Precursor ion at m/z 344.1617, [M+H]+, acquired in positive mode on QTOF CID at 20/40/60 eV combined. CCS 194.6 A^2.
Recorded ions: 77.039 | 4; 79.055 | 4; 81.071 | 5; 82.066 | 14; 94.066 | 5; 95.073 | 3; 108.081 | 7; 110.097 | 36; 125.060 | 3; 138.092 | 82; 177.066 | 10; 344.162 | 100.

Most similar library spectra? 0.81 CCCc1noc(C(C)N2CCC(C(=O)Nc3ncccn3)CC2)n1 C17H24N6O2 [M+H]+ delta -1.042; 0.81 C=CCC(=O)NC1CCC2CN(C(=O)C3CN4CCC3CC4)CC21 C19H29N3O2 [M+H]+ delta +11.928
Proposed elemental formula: C18H21N3O4
Major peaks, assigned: 138.092 C8H12NO+; 110.097 C7H12N+; 82.066 C5H8N+
Degrees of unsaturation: 10
Putative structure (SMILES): COc1ccc(-c2noc(C3CN4CC5CC4(CO3)C5)n2)cc1OC
